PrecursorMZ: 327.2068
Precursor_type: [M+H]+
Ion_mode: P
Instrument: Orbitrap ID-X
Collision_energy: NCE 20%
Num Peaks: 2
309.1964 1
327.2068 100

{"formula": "C20H26N2O2", "np_class": "Alkaloids; Tryptophan alkaloids", "smiles": "CCC1CN2CCC1CC2C(O)c1ccnc2ccc(OC)cc12", "main_genus": "Cinchona"}
